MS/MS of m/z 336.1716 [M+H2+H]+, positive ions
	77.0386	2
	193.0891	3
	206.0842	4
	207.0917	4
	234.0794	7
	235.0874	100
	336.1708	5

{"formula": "C17H20FN3O3", "precursor_ion": "C17H23FN3O3+", "smiles": "CNC(=O)C1CC(=O)N(C2CN(C(=O)c3cc(F)ccc3C)C2)C1", "instrument": "Bruker timsTOF Pro 2", "collision_energy": "20/40/60 eV combined", "ccs": "174.4"}
